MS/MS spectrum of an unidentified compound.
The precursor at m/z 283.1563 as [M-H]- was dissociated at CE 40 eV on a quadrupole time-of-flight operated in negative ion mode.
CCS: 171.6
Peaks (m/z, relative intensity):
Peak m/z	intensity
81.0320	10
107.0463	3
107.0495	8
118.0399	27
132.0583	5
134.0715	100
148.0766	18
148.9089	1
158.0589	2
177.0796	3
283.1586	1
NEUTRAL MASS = 284.1637
PRECURSOR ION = C16H19N4O-
FRAGMENTS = 148.0766 C9H10NO-, 134.0715 C7H8N3-, 132.0583 C7H6N3-, 118.0399 C6H4N3-
FORMULA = C16H20N4O
RDBE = 9
GROUPS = amide; benzene ring; piperidine
NAME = 1-(2,4-dimethylbenzoyl)-2-(1H-1,2,4-triazol-3-yl)piperidine
SMILES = N1(C(=O)c2ccc(C)cc2C)CCCCC1c1nc[nH]n1
